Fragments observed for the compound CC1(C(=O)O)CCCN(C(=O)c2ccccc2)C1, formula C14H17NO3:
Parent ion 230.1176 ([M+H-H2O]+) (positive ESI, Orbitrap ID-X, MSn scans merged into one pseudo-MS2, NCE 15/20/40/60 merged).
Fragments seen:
INTENSE (30-100%): [105.0333 202.1226]
MODERATE (5-30%): [51.0229 77.0384 95.0490 230.1176]
FAINT (0-5%): [53.0384]
